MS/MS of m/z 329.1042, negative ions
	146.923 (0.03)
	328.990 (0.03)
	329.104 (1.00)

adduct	[M-H]-
formula	C19H14N4O2
instrument	Orbitrap ID-X
collision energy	20% (normalized)
